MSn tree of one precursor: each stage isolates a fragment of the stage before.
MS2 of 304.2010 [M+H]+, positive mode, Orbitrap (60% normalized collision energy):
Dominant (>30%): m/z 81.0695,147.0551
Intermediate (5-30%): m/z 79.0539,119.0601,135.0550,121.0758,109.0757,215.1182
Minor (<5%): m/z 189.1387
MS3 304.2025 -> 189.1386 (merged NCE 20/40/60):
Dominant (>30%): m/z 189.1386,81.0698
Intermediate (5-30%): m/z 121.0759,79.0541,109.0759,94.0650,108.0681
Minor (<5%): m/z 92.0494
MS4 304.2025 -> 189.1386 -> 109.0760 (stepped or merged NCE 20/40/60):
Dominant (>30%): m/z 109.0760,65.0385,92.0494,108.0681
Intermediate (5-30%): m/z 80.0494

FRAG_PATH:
C17H26N3O2+ -(C5H9NO2)-> C12H17N2+ -(C6H8)-> C6H9N2+
{"formula": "C17H25N3O2", "smiles": "CC(O)CCNC(=O)Nc1ccccc1N1CC2CCC1C2"}
